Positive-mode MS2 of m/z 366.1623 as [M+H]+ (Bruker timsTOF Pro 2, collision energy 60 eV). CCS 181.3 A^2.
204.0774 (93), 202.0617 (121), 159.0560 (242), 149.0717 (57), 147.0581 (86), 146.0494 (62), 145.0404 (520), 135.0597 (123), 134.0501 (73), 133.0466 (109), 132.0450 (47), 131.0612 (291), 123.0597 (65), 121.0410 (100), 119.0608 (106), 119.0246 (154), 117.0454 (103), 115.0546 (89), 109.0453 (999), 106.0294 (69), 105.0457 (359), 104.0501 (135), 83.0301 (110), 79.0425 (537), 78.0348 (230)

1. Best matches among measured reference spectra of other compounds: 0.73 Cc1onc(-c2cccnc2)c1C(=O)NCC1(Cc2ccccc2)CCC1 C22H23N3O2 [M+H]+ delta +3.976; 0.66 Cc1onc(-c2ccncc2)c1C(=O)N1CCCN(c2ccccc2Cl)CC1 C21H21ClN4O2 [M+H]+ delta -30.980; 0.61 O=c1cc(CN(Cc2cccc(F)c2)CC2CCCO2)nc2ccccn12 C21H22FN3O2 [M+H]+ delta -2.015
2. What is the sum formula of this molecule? C21H20FN3O2
3. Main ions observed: 204.0774 C10H10N3O2+; 202.0617 C10H8N3O2+; 135.0597 C9H8F+; 133.0466 C9H6F+; 123.0597 C8H8F+; 119.0608 C7H7N2+; 115.0546 C9H7+; 109.0453 C7H6F+
4. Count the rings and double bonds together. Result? 13
5. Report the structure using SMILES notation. Cc1onc(-c2cccnc2)c1C(=O)NCC1(Cc2ccc(F)cc2)CC1
